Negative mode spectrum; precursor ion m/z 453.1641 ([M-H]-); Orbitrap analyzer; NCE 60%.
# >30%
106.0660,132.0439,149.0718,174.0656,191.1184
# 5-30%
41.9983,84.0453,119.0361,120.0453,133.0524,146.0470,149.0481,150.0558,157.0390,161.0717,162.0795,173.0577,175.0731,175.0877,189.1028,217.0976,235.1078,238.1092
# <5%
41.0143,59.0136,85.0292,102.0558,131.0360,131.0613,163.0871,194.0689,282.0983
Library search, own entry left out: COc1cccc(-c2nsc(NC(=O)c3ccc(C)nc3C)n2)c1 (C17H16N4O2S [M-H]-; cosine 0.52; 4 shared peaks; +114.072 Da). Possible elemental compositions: C20H22N8O5 (+0.1 ppm), C18H24F2N8O2S (+0.6 ppm), C18H29F6O4P (+1.3 ppm), C12H27Cl2F3N10O (+3.4 ppm); 126 CHNOPSFCl formulas within 5 ppm. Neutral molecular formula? C20H22N8O5. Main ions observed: 191.1184 C11H15N2O-; 174.0656 C7H6N6-; 149.0718 C8H9N2O-. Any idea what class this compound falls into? Organic acids and derivatives > Carboxylic acids and derivatives > Amino acids, peptides, and analogues. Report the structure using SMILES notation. CN(Cc1cnc2nc(N)nc(N)c2n1)c1ccc(C(=O)NC(CCC(=O)O)C(=O)O)cc1. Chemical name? methotrexate.
